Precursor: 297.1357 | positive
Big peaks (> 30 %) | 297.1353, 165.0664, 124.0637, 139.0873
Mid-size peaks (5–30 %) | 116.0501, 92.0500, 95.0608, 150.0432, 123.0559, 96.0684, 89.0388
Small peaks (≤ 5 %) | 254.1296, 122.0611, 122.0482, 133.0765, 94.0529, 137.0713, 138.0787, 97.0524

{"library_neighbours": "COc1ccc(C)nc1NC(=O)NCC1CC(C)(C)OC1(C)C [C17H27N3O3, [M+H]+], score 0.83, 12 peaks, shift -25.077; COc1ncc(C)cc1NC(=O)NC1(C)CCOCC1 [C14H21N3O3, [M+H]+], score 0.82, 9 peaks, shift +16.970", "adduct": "[M+H]+", "candidate_formulas": "C13H17FN4O3 (-0.2 ppm), C16H16N4O2 (+3.7 ppm), C12H21FO7 (+4.4 ppm), C13H20ClF3N2 (+5.8 ppm), C9H13FN10O (+8.9 ppm); 30 CHNOPSFCl formulas within 10 ppm", "formula": "C16H16N4O2", "fragments": "165.0664 C8H9N2O2+, 150.0432 C7H6N2O2+, 139.0873 C7H11N2O+, 124.0637 C6H8N2O+, 123.0559 C6H7N2O+, 116.0501 C8H6N+, 95.0608 C5H7N2+, 92.0500 C6H6N+", "rdbe": "11", "smiles": "O=C(NCc1cccc(C#N)c1)Nc1nc(C)ccc1OC", "instrument": "Bruker timsTOF Pro 2", "collision_energy": "stepped 20/40/60 eV", "ccs": "173.3"}
